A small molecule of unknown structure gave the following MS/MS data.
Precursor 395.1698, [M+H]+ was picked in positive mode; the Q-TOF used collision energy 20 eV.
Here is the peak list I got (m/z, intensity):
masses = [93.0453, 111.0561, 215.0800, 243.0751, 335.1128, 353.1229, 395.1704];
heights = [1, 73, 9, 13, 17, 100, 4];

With [M+H]+ as the ion type, we get M = 395.1698 - 1.0073 = 394.1625.
Of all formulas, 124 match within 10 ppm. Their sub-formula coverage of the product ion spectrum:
C14H19FN10O3 -0.1 ppm, 100%
C10H24F2N6O8 +0.4 ppm, 100%
C19H21F3N4O2 +2.2 ppm, 100%
C17H18N10O2 +2.8 ppm, 100%
Fragment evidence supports C19H21F3N4O2 and C17H18N10O2 equally; accepted formula C19H21F3N4O2 at +2.2 ppm with RDBE 10.
Identify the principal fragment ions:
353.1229 C16H16F3N4O2+, loss of propene (C3H6)
335.1128 C16H14F3N4O+, loss of C3H8O
243.0751 C11H10F3N2O+, loss of C8H12N2O
215.0800 C10H10F3N2+, loss of C9H12N2O2
Annotation: c1cnc(OC(C)C)c(NC(=O)C2CCc3nc(C)nc(C(F)(F)F)c3C2)c1, C19H21F3N4O2
